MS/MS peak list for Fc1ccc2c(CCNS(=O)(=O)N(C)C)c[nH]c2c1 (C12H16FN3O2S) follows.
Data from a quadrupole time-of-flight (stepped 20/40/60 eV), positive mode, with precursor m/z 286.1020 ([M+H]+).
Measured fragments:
m/e|INTENSITY|Annotation
75.0231|0.04|
91.0547|0.04|
110.0485|0.02|
115.0535|0.08|C9H7+
115.0565|0.09|
125.0389|0.04|C10H5+
133.0463|0.08|C9H6F+
134.0544|0.11|
135.0499|0.03|
135.0572|0.09|
140.0512|0.03|
142.0689|0.04|
145.0424|0.03|
148.0490|0.03|
148.0562|0.05|C9H7FN+
149.0604|0.06|
150.0714|0.06|C9H9FN+
161.0667|0.06|
162.0715|1.00|C10H9FN+
164.0516|0.05|
